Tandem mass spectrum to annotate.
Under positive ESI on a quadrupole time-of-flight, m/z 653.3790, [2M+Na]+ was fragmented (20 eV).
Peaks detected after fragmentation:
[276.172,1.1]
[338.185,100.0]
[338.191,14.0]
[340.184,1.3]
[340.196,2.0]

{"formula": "C18H25N3O2", "smiles": "N(C)(Cc1nc2ccccc2n1C)C(=O)C1CCCOC1CC"}
